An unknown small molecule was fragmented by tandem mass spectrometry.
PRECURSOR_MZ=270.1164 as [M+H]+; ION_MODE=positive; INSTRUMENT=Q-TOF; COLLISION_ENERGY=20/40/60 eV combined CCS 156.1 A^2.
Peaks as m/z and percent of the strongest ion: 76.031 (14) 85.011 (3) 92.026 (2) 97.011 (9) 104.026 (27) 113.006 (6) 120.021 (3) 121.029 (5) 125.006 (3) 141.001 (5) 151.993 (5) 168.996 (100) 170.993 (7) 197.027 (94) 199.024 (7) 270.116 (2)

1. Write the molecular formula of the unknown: C13H19NO3S
2. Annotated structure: CCC(C)NC(=O)c1ccccc1S(=O)(=O)CC
